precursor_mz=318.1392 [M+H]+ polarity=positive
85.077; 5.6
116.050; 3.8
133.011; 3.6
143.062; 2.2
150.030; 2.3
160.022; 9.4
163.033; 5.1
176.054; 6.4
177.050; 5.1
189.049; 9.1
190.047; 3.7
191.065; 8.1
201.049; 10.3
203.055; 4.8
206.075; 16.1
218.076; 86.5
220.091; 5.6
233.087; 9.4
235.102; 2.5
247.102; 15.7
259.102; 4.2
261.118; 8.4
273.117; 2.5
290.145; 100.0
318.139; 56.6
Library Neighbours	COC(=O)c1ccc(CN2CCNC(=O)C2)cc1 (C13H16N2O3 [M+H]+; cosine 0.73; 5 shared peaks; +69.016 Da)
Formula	C15H19N5OS
Groups	lactam; tertiary amine; piperazine; thiophene; pyrimidine
Name	4-({3-amino-8-thia-4,6-diazatricyclo[7.4.0.0,2,7]trideca-1(9),2,4,6-tetraen-5-yl}methyl)piperazin-2-one
Smiles	Nc1nc(CN2CCNC(=O)C2)nc2sc3c(c12)CCCC3
Instrument	Bruker timsTOF Pro 2
Collision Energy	20/40/60 eV combined
Ccs	178.3
